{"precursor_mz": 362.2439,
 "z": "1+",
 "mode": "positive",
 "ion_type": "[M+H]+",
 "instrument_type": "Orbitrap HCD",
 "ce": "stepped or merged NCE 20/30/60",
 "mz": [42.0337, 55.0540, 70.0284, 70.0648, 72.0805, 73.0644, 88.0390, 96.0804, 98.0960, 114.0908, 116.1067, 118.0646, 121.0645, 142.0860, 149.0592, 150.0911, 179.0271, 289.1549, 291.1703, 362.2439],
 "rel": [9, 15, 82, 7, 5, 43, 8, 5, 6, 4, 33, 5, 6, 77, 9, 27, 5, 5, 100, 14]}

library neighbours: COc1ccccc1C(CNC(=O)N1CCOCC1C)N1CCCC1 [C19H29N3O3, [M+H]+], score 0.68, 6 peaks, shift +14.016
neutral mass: 361.2365
formula: C20H31N3O3
fragments: 291.1703 C16H23N2O3+; 142.0860 C7H12NO2+; 70.0284 C3H4NO+
diagnostic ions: 70.0648 = pyrrolinium (proline/pyrrolidine immonium)
smiles: COc1ccc(C(CNC(=O)N2CCOC(C)(C)C2)N2CCCC2)cc1
